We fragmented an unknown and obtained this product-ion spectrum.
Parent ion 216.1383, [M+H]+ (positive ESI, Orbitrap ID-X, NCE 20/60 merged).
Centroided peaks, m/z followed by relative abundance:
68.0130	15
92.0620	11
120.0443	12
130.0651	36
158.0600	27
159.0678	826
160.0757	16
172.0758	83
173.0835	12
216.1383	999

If [M+H]+ is correct, the neutral compound is 216.1383 - 1.0073 = 215.1310 Da.
Result: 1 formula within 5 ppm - C14H17NO, 0.0 ppm, RDBE 7.
Product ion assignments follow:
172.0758 C11H10NO+, loss of C3H8
159.0678 C10H9NO+, loss of C4H9
130.0651 C9H8N+, loss of C5H10O
The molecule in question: 2-Pentyl-1H-quinolin-4-one (C14H17NO), SMILES CCCCCc1cc(=O)c2ccccc2[nH]1.
